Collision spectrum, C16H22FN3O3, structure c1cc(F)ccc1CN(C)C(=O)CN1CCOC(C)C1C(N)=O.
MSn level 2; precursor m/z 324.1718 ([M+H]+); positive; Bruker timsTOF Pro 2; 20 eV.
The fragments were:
mz 100.0764, abundance 2; mz 112.0764, abundance 16; mz 157.0982, abundance 6; mz 279.1510, abundance 100; mz 324.1723, abundance 11
